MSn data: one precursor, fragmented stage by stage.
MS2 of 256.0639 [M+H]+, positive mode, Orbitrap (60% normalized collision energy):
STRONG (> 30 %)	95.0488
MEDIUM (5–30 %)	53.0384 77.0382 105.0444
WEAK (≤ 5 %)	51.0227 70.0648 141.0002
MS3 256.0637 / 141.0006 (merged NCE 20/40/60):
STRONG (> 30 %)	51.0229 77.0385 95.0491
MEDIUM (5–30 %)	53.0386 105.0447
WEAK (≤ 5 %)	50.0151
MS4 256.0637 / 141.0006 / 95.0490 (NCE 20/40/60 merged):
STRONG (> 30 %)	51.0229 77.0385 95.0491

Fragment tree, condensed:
C11H14NO4S+, minus C5H9NO2 gives C6H5O2S+
Question: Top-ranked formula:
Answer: C11H13NO4S
Question: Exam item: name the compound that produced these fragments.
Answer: (2R)-1-(benzenesulfonyl)pyrrolidine-2-carboxylic acid
Question: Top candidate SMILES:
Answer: O=C(O)C1CCCN1S(=O)(=O)c1ccccc1
